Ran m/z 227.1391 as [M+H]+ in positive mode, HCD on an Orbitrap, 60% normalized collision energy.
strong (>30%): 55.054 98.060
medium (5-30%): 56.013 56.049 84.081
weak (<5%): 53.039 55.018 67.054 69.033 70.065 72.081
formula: C11H18N2O3
smiles: O=C(O)C1CCCN(C(=O)N2CCCC2)C1
name: 1-(pyrrolidine-1-carbonyl)piperidine-3-carboxylic acid
